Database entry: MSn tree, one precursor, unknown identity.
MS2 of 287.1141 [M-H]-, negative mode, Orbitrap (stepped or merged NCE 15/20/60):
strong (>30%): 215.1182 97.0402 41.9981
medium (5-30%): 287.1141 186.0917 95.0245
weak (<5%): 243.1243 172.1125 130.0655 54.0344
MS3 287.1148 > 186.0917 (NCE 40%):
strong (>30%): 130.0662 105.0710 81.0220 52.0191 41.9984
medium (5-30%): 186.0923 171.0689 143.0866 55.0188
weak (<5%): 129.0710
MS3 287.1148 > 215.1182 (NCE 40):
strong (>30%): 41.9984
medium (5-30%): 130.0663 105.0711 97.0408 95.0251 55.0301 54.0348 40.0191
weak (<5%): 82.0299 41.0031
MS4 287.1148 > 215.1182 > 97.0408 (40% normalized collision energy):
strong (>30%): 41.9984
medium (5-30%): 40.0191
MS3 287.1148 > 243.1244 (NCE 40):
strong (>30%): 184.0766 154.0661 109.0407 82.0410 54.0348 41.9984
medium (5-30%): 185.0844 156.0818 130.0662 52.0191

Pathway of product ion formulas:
C14H15N4O3- -(CO2)-> C13H15N4O-
Molecular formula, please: C14H16N4O3
Please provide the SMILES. Cc1cccc(C)c1CNC(=O)c1cn(CC(=O)O)nn1
